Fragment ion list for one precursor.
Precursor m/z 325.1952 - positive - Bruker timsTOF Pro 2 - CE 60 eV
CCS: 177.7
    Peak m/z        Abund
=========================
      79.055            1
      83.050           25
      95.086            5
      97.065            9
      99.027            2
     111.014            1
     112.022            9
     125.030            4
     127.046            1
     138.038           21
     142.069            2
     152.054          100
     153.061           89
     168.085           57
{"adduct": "[M+H]+", "formula": "C17H28N2O2S", "smiles": "C(C)(C)(C)c1csc(C(C)NC(=O)C(C)C2CCOCC2)n1", "name": "N-[1-(4-tert-butyl-1,3-thiazol-2-yl)ethyl]-2-(oxan-4-yl)propanamide"}
